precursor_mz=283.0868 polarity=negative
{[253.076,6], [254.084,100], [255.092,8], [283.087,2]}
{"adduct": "[M-H]-", "candidate_formulas": "C12H9FN8 (+2.3 ppm), C19H12N2O (-3.1 ppm), C10H20O7S (+3.9 ppm); 17 CHNOPSFCl formulas within 5 ppm", "formula": "C19H12N2O", "class": "Organoheterocyclic compounds > Indoles and derivatives > Carbazoles", "groups": "aldehyde, benzene ring, indole", "smiles": "O=Cc1c2[nH]c3ccccc3c2cc2[nH]c3ccccc3c12", "name": "FICZ", "instrument": "Orbitrap ID-X", "collision_energy": "NCE 60"}
